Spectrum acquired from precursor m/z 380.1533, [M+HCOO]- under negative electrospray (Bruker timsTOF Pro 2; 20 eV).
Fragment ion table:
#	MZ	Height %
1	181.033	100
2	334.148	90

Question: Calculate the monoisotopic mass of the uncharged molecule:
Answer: 335.1555
Question: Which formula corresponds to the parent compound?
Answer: C18H25NO3S
Question: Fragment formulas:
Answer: 334.148 C18H24NO3S-, 181.033 C9H9O2S-
Question: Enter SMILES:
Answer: CC1CCCC(NC(=O)C2CCS(=O)(=O)c3ccccc32)C1C
